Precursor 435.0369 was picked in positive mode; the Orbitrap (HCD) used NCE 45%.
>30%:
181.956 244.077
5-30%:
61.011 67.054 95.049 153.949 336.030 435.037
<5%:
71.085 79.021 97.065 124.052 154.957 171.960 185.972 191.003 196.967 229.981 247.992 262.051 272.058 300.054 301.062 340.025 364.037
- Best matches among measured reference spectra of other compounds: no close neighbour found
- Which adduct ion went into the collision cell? [M+H]+
- State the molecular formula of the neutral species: C17H12Cl2N6O4
- Proposed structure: n1c(C#N)c(=O)[nH]c(=O)n1-c1cc(Cl)c(Oc2cc(C(C)C)c(=O)[nH]n2)c(Cl)c1
- Exam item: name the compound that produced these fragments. Resmetirom
